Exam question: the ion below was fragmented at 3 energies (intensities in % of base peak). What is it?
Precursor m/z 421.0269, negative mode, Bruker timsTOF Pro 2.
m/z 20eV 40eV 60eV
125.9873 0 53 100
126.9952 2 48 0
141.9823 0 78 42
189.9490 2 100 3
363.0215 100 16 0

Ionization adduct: [M-H]-
Top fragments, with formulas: 363.0215 C16H12ClN2O4S-, 189.9490 C6H3ClO3S-, 126.9952 C6H4ClO-
Molecular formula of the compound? C18H15ClN2O6S
Candidate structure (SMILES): COc1ccc(NS(=O)(=O)c2ccc(OCC(=O)O)c(Cl)c2)c2ncccc12
Which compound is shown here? 2-{2-chloro-4-[(5-methoxyquinolin-8-yl)sulfamoyl]phenoxy}acetic acid
